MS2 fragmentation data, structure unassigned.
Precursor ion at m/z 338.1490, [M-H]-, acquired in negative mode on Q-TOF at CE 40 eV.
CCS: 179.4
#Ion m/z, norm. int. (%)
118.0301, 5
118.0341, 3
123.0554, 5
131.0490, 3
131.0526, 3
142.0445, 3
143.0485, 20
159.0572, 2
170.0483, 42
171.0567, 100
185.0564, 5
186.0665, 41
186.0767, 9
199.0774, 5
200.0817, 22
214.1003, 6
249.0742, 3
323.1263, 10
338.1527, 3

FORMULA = C17H20F3N3O
SMILES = COc1ccc(-c2n[nH]cc2CNCC2(C(F)(F)F)CCC2)cc1
